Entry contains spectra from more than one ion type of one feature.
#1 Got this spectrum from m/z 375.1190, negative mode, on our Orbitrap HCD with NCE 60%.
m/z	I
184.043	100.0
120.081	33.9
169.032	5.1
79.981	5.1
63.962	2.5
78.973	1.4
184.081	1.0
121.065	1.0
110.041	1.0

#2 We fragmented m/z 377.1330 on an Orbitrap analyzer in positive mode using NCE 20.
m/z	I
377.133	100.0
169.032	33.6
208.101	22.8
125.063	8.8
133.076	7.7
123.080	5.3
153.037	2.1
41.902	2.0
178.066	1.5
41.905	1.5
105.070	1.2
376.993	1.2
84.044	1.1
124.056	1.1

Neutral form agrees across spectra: 376.1263 from 375.1190 as [M-H]-; 376.1257 from 377.1330 as [M+H]+.
1. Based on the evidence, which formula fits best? C19H21FN2O3S
2. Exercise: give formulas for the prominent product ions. from the [M-H]- precursor, 169.032 C8H9O2S-, 120.081 C8H10N-, 79.981 H2NO2S-
3. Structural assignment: Cc1ccc(S(=O)(=O)NCC2CC(=O)N(c3ccc(F)cc3)C2)cc1C
